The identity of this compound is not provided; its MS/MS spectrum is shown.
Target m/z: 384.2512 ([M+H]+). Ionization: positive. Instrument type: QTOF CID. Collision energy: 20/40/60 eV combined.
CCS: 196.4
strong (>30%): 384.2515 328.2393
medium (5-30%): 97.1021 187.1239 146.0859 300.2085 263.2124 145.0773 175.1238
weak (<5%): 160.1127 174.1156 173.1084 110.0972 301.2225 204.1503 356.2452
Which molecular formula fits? C20H29N7O. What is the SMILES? n1nnc2ccc(N3CC4CCCC4(CNC(=O)C(C)(C)C4CCC4)C3)nn12.
